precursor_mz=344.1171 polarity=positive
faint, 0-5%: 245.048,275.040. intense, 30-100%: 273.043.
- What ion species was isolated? [M+H]+
- Possible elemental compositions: C17H23Cl2NO2 (-2.2 ppm), C16H14F5N3 (-2.8 ppm), C18H18ClN3O2 (+3.1 ppm), C12H19F2NO8 (+5.7 ppm), C10H15FN9O2P (+8.1 ppm); 67 CHNOPSFCl formulas within 10 ppm
- Assigned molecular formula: C18H18ClN3O2
- Identify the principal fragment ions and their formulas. 273.043 C14H10ClN2O2+, 245.048 C13H10ClN2O+
- Enter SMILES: c1(Cl)ccc(C(=O)N2CCCC2)c(NC(=O)c2ccnc(C)c2)c1
- Instrument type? Bruker timsTOF Pro 2
- Energy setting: 40 eV
- CCS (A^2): 189.1
